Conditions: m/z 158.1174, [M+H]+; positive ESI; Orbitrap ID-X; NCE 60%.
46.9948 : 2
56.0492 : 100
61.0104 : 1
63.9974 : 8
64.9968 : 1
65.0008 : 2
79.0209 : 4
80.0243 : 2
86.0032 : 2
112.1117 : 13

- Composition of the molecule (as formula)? C8H15NO2
- Functional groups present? carboxylic acid, secondary amine, piperidine
- Structure, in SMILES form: O=C(O)C1CC(C)(C)CCN1
